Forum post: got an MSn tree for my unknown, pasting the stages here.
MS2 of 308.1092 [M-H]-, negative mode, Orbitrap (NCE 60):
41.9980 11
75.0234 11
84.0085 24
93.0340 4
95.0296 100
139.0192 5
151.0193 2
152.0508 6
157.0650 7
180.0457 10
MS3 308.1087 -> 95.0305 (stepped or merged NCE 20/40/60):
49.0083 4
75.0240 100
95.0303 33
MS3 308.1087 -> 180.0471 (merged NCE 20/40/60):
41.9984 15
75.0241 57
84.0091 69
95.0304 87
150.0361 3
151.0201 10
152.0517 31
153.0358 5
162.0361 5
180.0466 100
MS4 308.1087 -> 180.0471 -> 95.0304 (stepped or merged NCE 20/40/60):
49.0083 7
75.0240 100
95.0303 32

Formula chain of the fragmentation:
C19H15FNO2- -(C13H11NO2)-> C6H4F-
C19H15FNO2- -(C10H8)-> C9H7FNO2- -(C3H3NO2)-> C6H4F-
- Formula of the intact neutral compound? C19H16FNO2
- Any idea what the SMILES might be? O=C(NCC(O)c1cccc2ccccc12)c1cccc(F)c1
